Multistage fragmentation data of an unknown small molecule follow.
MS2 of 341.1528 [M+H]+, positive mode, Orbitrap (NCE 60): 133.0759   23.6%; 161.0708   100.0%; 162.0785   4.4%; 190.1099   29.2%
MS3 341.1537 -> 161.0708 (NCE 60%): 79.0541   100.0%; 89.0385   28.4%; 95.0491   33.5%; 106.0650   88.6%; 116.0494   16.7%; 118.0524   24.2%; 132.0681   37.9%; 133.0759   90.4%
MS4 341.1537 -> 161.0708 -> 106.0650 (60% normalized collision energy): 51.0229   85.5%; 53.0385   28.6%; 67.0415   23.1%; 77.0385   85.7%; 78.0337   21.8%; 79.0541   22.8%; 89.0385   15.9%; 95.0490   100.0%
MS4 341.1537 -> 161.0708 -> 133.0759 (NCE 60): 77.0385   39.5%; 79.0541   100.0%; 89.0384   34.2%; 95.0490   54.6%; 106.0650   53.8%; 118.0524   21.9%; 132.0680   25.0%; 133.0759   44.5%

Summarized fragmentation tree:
C16H25N2O4S+ -(C7H16O3S)-> C9H9N2O+ -(C2HNO)-> C7H8N+
C16H25N2O4S+ -(C7H16O3S)-> C9H9N2O+ -(CO)-> C8H9N2+
Formula: C16H24N2O4S
Smiles: c12ccc(NS(=O)(=O)CCOC(C)C)cc1CCC(=O)N2CC
